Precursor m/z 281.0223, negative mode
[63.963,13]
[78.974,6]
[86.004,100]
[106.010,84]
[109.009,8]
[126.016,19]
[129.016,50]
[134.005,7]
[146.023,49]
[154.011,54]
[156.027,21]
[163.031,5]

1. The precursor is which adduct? [M-H]-
2. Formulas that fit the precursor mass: C5H13Cl2FN4O4 (-0.8 ppm), C9H9F3N2O3S (+3.5 ppm), C6H9Cl2FN8 (-5.5 ppm); 58 CHNOPSFCl formulas within 10 ppm
3. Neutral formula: C9H9F3N2O3S
4. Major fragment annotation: 156.027 C7H4F2NO-; 154.011 C7H2F2NO-; 146.023 C6H3F3N-; 134.005 C7HFNO-; 126.016 C6H2F2N-; 106.010 C6HFN-; 78.974 HNO2S-; 63.963 O2S-
5. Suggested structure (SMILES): CS(=O)(=O)NCC(=O)Nc1ccc(F)c(F)c1F
6. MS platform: Bruker timsTOF Pro 2
7. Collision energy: 60 eV
8. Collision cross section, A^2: 151.2
